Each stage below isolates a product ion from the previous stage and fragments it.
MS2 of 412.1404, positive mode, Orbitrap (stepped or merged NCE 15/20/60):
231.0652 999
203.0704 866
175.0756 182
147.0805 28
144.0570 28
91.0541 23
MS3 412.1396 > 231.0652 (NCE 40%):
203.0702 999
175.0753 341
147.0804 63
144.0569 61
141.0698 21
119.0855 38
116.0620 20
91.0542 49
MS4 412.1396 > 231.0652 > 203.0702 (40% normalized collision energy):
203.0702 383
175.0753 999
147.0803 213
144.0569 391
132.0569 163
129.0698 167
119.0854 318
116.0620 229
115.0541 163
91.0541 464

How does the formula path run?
C22H22NO7+ -(C9H11NO3)-> C13H11O4+ -(CO)-> C12H11O3+
Adduct: [M+H]+
Formula: C22H21NO7
Smiles: Cc1cc(O)c2c(C)c(CC(=O)NC(Cc3ccc(O)cc3)C(=O)O)c(=O)oc2c1
Name: EiM07-29502
